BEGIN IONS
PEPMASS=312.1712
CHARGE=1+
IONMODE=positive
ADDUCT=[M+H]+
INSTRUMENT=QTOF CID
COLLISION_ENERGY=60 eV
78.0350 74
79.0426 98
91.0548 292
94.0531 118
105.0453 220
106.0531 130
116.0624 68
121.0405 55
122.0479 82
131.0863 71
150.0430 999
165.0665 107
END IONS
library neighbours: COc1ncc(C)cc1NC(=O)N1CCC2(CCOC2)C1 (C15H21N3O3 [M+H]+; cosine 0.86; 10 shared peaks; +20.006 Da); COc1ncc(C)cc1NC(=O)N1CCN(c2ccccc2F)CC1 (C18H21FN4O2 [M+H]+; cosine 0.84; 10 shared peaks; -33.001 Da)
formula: C18H21N3O2
fragments: 165.0665 C8H9N2O2+, 150.0430 C7H6N2O2+, 122.0479 C6H6N2O+, 106.0531 C6H6N2+, 105.0453 C6H5N2+, 94.0531 C5H6N2+, 91.0548 C7H7+, 79.0426 C5H5N+
smiles: C(=O)(Nc1cc(C)cnc1OC)N1CCCC1c1ccccc1
name: N-(2-methoxy-5-methylpyridin-3-yl)-2-phenylpyrrolidine-1-carboxamide
